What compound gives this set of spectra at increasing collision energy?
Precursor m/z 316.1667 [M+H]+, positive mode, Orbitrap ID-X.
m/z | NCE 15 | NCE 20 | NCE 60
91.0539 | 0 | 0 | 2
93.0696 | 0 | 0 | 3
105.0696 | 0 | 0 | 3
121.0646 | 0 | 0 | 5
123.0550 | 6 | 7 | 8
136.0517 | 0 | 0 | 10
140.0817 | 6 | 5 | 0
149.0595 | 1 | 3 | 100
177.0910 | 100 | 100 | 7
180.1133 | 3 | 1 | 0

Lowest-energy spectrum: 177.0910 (C11H13O2+) on top. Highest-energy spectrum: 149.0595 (C9H9O2+) on top.
Q: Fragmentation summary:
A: 177.0910 C11H13O2+, 149.0595 C9H9O2+
Q: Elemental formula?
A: C17H21N3O3
Q: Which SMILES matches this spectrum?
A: CCC(NC(=O)c1cnn(C)c1C)c1ccc2c(c1)OCCO2
